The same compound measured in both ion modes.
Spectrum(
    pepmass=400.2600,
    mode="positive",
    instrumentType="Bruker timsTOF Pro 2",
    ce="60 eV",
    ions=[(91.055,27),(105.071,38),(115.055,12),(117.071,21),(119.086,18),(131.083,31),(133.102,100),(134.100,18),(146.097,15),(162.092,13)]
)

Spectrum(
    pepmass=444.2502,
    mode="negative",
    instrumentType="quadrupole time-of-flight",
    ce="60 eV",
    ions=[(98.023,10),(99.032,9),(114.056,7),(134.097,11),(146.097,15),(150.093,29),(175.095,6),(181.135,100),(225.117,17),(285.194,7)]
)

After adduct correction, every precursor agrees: 399.2527 from 400.2600 as [M+H]+, 399.2520 from 444.2502 as [M+HCOO]-.
1. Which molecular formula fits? C23H33N3O3
2. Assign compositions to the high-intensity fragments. from the [M+HCOO]- precursor, 181.135 C10H17N2O-, 150.093 C9H12NO-, 146.097 C10H12N-, 134.097 C9H12N-, 98.023 C4H4NO2-
3. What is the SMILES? C1CNCCC12OC1(CNC(C)=O)CC2(C(=O)NC(C)c2cc(C)cc(C)c2)C1
